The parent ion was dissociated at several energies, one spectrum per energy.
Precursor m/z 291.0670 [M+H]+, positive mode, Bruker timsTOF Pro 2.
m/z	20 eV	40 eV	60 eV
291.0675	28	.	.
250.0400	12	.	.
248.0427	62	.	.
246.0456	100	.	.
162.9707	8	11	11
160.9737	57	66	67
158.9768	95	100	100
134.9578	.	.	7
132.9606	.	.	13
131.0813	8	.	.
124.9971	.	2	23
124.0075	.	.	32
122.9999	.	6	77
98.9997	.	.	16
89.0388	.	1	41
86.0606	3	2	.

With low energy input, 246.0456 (C11H14Cl2NO+) is the prominent product ion; with high energy input, 158.9768 (C7H5Cl2+) is.
fragments: 246.0456 C11H14Cl2NO+; 158.9768 C7H5Cl2+; 124.0075 C7H5Cl+; 122.9999 C7H4Cl+; 89.0388 C7H5+
formula: C12H16Cl2N2O2
smiles: COCCN(CC(N)=O)Cc1ccc(Cl)c(Cl)c1
